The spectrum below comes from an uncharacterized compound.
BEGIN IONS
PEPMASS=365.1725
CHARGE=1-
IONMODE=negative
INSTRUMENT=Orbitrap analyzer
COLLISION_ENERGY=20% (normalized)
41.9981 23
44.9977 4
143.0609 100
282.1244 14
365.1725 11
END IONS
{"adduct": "[M-H]-", "neutral_mass": "366.1804", "precursor_ion": "C19H21N6O2-", "fragments": "282.1244 C16H16N3O2-, 143.0609 C9H7N2-, 41.9981 CNO-", "diagnostic_ions": "41.9981 = cyanate", "formula": "C19H22N6O2", "rdbe": "12", "groups": "amide, alcohol, benzene ring, imidazole", "smiles": "Cn1ncnc1C(=O)NC1CC(Cn2ccnc2-c2ccccc2)CC1O"}
